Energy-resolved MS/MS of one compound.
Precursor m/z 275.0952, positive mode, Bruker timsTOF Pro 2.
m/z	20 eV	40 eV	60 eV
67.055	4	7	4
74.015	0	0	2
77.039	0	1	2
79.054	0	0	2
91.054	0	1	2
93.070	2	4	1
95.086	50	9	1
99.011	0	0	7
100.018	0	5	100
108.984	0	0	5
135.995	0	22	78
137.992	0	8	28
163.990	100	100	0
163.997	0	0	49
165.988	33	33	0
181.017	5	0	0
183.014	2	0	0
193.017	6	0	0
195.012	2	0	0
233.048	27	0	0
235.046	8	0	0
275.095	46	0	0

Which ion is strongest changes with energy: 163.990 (C8H3ClNO+) at the low end, 100.018 (C7H2N+) at the high end.
How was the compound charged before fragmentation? [M+H]+. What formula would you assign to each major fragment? 233.048 C12H10ClN2O+; 163.990 C8H3ClNO+; 135.995 C7H3ClN+; 100.018 C7H2N+; 95.086 C7H11+. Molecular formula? C15H15ClN2O. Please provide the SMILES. N#Cc1ccc(Cl)c(C(=O)N2CCCC2C2CC2)c1.
